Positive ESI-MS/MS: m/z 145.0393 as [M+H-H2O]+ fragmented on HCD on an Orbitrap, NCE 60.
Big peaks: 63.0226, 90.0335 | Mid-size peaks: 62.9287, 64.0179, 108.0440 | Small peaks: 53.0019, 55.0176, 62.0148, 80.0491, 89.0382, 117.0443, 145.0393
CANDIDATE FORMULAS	C8H6N2O2 (-2.1 ppm)
FORMULA	C8H6N2O2
SMILES	O=C(O)c1ccc2cccnn12
